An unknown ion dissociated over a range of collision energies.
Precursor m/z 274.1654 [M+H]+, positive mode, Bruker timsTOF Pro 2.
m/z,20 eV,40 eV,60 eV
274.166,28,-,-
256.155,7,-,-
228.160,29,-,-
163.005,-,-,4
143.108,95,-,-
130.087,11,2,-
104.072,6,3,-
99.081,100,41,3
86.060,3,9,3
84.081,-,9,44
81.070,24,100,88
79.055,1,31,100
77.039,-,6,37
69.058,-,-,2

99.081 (C6H11O+) dominates at low energy and 79.055 (C6H7+) at high energy.
1. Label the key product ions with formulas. 228.160 C12H22NO3+, 143.108 C8H15O2+, 130.087 C6H12NO2+, 99.081 C6H11O+, 84.081 C5H10N+, 81.070 C6H9+, 79.055 C6H7+, 77.039 C6H5+
2. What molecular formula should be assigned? C13H23NO5
3. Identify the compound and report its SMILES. O1CCCCC1COC(C)C(=O)NC(C)(C)C(=O)O
